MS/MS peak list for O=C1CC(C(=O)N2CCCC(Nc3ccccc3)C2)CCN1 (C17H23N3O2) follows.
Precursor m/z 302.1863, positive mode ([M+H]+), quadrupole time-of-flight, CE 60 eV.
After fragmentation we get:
Dominant, above 30% of base peak: m/z 84.0808; 109.0761; 121.0768; 135.0922; 149.1080
Intermediate, 5-30%: m/z 77.0385; 80.0494; 82.0653; 104.0500; 106.0652; 107.0614; 111.0921; 117.0581; 118.0654; 125.0710; 163.0879; 163.1232; 181.0981; 209.1288
Collision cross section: 167.1
